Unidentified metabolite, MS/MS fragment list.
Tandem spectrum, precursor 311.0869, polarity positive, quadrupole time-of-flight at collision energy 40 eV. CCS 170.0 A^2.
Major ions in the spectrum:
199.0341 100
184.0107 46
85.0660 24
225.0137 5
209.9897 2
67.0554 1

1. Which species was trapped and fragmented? [M+H]+
2. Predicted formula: C14H15FN2O3S
3. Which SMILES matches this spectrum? COc1cc(F)cc2sc(NC(=O)C3CCCCO3)nc12
